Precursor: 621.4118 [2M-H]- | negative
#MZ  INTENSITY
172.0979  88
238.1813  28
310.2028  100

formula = C17H29NO4
groups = carboxylic acid, amide
smiles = O=C(O)CCN(C(=O)CC1CCCCCC1)C1CCOCC1
instrument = Bruker timsTOF Pro 2
collision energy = 40 eV
ccs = 259.8
